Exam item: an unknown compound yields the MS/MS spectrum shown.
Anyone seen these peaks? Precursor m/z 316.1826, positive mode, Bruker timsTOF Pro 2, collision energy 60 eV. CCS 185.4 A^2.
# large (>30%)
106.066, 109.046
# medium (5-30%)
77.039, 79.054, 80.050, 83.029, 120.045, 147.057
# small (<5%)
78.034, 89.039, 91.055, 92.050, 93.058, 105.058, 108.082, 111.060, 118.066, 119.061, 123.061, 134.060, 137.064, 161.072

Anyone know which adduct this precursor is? [M+H]+
MONOISOTOPIC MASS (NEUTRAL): 315.1747
Molecular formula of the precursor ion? C18H23FN3O+
Propose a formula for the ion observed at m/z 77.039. C6H5+
What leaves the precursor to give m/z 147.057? C10H16FN
Provide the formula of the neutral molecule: C18H22FN3O
Equivalents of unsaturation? 9
What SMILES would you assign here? CN(C)Cc1ccc(CNC(=O)c2[nH]ccc2C2CC2)cc1F
